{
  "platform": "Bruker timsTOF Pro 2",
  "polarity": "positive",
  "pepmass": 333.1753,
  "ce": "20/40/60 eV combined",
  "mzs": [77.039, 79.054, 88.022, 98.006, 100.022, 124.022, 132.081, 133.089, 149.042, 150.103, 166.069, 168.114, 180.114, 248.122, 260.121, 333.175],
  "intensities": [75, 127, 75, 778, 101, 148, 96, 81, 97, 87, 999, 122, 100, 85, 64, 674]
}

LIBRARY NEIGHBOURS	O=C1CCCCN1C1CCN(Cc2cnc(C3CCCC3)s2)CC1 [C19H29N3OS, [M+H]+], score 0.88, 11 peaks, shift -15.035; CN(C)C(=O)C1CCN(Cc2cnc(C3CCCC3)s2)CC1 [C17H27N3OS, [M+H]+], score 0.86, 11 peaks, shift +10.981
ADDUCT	[M+H]+
CANDIDATE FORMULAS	C18H30Cl2O (+2.0 ppm), C22H21FN2 (-2.6 ppm), C17H24N4OS (+2.8 ppm); 35 CHNOPSFCl formulas within 10 ppm
FORMULA	C17H24N4OS
SMILES	Cn1ccnc1C1OCCC1NCc1cnc(C2CCCC2)s1
